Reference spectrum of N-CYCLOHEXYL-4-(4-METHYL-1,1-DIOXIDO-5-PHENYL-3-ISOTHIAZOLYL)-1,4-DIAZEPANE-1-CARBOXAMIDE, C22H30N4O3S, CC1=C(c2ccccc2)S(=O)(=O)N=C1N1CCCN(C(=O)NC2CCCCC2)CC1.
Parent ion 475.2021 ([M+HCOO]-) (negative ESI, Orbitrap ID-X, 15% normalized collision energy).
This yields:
#1 44.998 : 100%
#2 304.111 : 13%
#3 429.194 : 9%
